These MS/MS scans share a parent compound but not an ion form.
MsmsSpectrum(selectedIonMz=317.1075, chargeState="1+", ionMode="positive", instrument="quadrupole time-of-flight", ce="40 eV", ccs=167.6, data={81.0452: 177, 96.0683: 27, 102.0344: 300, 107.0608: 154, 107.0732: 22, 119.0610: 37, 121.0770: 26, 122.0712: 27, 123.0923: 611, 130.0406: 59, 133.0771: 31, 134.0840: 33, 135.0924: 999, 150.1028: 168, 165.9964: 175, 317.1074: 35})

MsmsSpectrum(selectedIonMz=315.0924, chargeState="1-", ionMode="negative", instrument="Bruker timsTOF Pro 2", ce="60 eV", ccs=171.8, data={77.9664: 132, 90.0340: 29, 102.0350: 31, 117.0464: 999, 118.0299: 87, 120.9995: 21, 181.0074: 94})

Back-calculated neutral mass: 316.1002 from 317.1075 as [M+H]+, 316.0997 from 315.0924 as [M-H]-.
- Formula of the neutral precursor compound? C15H16N4O2S
- What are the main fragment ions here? from the [M-H]- precursor, 181.0074 C7H5N2O2S-; 117.0464 C7H5N2-; 102.0350 C7H4N-; 77.9664 NO2S-
- Structure, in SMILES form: C1CCn2ncc(CNS(=O)(=O)c3cccc(C#N)c3)c2C1
- Proposed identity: 3-cyano-N-({4H,5H,6H,7H-pyrazolo[1,5-a]pyridin-3-yl}methyl)benzene-1-sulfonamide
